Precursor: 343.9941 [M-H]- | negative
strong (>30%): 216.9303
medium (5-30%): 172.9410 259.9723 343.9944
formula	C13H13BrFNO4
smiles	O=C(O)CC1CN(C(=O)c2ccc(Br)c(F)c2)CCO1
instrument	Bruker timsTOF Pro 2
collision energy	20 eV
ccs	169.2
